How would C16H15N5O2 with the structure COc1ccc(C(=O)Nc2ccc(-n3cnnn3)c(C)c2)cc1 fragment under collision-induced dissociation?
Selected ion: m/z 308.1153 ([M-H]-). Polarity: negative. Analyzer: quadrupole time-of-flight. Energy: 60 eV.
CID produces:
92.0278  26, 118.0293  38, 144.0563  17, 145.0642  100, 158.0360  11, 172.0516  31, 209.0716  7, 210.0556  13, 221.0621  27, 237.0670  16, 249.0621  12, 264.0784  8
Collision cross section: 178.9
